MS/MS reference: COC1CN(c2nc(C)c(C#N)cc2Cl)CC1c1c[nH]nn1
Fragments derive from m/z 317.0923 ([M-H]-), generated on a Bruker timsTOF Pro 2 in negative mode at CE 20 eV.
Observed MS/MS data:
#Peak m/z	rel. int. %	ion
166.019	8	C7H5ClN3-
216.034	2	C11H7ClN3-
230.049	25	C12H9ClN3-
257.060	7
285.066	98	C13H10ClN6-
317.092	100	C14H14ClN6O-
Collision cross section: 186.3
